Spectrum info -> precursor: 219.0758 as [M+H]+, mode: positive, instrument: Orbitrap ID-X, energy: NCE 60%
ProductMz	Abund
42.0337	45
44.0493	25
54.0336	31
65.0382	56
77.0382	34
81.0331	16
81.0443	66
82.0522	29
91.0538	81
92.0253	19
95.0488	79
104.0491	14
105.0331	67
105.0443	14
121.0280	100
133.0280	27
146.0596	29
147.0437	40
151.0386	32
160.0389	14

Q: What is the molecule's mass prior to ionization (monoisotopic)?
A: 218.0691
Q: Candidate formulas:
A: C7H14F3O2P (+0.8 ppm), C6H11ClN6O (+1.1 ppm), C9H12F2N2S (-1.8 ppm), C11H10N2O3 (-2.8 ppm), C6H10F4N2O2 (+3.1 ppm); 6 CHNOPSFCl formulas within 5 ppm
Q: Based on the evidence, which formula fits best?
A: C11H10N2O3
Q: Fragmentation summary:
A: 121.0280 C7H5O2+, 105.0331 C7H5O+, 95.0488 C6H7O+, 81.0443 C4H5N2+, 65.0382 C5H5+
Q: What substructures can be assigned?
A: carboxylic acid; benzene ring; pyrazole
Q: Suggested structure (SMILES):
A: Cn1cc(Oc2ccccc2C(=O)O)cn1
